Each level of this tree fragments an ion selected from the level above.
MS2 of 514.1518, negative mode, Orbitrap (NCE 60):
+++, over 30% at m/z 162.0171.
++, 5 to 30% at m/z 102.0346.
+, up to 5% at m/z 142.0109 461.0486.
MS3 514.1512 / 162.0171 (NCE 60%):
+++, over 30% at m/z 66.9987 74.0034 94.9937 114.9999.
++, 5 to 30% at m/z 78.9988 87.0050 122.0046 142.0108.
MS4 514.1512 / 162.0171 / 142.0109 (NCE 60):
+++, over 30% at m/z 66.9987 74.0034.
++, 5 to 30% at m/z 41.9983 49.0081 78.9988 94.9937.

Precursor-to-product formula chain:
C27H24ClF3N3O2-, minus C21H21ClN2O gives C6H3F3NO-, minus FH gives C6H2F2NO-
Identify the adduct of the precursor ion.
[M-H]-
What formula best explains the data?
C27H25ClF3N3O2
Putative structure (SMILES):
CC(NC(=O)C(C)(C)Oc1ccc(C(F)(F)F)cn1)C(Cc1ccc(Cl)cc1)c1cccc(C#N)c1
